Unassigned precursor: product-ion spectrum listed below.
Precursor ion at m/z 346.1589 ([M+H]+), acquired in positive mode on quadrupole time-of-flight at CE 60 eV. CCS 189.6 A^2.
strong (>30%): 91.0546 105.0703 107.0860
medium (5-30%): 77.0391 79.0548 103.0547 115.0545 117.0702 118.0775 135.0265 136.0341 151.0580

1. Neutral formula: C18H23N3O2S
2. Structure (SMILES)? CC(C)c1nc(C)c(C(=O)NCc2ccc(C)cc2SC)c(=O)[nH]1
